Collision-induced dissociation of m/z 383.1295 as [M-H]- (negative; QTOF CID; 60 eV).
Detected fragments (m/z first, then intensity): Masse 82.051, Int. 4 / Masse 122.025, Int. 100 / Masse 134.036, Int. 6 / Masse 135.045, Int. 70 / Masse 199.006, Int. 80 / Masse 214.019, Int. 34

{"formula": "C17H24N2O6S", "smiles": "CCN(CC(=O)O)C1CCN(S(=O)(=O)c2ccc3c(c2)OCCO3)CC1"}
